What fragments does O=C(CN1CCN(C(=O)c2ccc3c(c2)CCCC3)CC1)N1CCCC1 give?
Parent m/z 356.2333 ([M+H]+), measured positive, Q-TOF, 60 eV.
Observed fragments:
91.054=69.2 <C7H7+>
103.055=3.8 <C8H7+>
115.054=8.3 <C9H7+>
116.062=21.8 <C9H8+>
128.062=2.5 <C10H8+>
129.070=18.7 <C10H9+>
131.086=51.4 <C10H11+>
159.081=100.0 <C11H11O+>
CCS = 201.2
